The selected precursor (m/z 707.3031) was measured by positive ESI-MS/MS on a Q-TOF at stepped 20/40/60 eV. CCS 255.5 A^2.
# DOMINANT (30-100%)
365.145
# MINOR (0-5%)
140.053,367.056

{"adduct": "[2M+Na]+", "formula": "C17H21F3N2O2", "precursor_ion": "C34H42F6N4NaO4+", "name": "2-methyl-N-(2-oxoazepan-3-yl)-2-[3-(trifluoromethyl)phenyl]propanamide", "smiles": "C1CCCNC(=O)C1NC(=O)C(C)(C)c1cccc(C(F)(F)F)c1"}
